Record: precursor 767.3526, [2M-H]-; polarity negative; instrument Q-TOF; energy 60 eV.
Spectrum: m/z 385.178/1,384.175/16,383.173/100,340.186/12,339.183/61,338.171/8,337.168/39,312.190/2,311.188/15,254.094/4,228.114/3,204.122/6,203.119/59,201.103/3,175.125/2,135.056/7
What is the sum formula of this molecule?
C20H24N4O4
Give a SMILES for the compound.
Cn1cc(CCC(=O)Nc2cccc(C(=O)N3CCCCC3C(=O)O)c2)cn1
